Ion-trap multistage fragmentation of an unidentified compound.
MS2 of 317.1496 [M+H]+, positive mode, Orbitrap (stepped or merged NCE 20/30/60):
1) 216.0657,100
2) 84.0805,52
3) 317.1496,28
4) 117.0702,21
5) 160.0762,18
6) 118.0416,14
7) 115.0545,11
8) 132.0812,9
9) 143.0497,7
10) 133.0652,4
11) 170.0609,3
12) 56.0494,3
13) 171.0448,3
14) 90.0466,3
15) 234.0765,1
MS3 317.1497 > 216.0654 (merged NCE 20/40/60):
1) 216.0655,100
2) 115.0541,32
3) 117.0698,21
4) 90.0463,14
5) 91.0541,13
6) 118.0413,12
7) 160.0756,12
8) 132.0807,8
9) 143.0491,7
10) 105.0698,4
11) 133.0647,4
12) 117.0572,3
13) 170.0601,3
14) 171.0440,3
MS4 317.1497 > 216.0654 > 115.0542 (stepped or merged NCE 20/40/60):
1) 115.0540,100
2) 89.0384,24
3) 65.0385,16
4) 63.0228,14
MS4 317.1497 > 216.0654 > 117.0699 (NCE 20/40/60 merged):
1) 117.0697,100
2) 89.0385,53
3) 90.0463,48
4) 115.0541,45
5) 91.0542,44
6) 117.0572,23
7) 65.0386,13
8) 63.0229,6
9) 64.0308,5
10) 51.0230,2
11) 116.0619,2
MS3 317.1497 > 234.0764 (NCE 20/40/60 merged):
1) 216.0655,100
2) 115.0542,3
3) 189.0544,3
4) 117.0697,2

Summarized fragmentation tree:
C17H21N2O4+ -(C5H11NO)-> C12H10NO3+ -(C3H3NO3)-> C9H7+
C17H21N2O4+ -(C5H11NO)-> C12H10NO3+ -(C3HNO3)-> C9H9+
Question: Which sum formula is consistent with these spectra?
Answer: C17H20N2O4
Question: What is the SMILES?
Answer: O=C1CC(Cc2ccc(C(=O)N3CCCC3CO)cc2)C(=O)N1
Question: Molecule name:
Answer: 3-({4-[(2R)-2-(hydroxymethyl)pyrrolidine-1-carbonyl]phenyl}methyl)pyrrolidine-2,5-dione
